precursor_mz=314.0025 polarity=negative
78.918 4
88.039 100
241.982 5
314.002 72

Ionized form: [M-H]-. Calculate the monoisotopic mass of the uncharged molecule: 315.0106. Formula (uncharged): C12H14BrNO4. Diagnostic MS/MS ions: 78.918 = bromide. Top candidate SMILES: COCC(=O)NC(CC(=O)O)c1cccc(Br)c1. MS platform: Bruker timsTOF Pro 2. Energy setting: 20/40/60 eV combined. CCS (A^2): 176.8.
